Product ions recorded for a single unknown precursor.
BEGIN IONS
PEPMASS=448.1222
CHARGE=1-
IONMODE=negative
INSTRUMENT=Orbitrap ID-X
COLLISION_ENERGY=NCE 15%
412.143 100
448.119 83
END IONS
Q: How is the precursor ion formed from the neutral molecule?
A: [M+Cl]-
Q: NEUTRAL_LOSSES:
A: ClH (hydrogen chloride) to 412.143
Q: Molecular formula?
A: C20H23N5O3S
Q: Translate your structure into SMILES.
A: c1ccc(-c2cc(C)n(CCNC(=O)c3ccc(S(=O)(=O)N(C)C)cc3)n2)cn1
